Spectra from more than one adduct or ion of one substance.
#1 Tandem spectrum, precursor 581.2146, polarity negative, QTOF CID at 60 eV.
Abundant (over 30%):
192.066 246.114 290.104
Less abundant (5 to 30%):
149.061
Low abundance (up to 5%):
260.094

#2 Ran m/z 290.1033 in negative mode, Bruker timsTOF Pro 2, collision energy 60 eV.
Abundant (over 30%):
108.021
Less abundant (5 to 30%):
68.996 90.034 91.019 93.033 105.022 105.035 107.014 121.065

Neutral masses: 291.1109 from 581.2146 as [2M-H]-; 291.1106 from 290.1033 as [M-H]-.
Question: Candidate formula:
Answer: C15H17NO5
Question: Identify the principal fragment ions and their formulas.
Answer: from the [M-H]- precursor, 108.021 C6H4O2-; 107.014 C6H3O2-; 105.035 C7H5O-; 105.022 C6H3NO-; 93.033 C6H5O-
Question: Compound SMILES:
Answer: O=C(O)C1CCN(C(=O)c2ccc3c(c2)OCCCO3)C1
